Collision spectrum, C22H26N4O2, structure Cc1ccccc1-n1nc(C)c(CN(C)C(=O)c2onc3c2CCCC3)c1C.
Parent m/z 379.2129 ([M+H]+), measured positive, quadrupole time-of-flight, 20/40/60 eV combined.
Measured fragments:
WEAK [<5%]: m/z 143.0735 / 144.0812 / 150.0556 / 157.0886 / 167.0743 / 168.0810 / 172.1128 / 182.0969 / 183.0934 / 184.1025 / 228.1506
MEDIUM [5-30%]: m/z 158.0972 / 185.1082
STRONG [>30%]: m/z 199.1240 / 379.2149
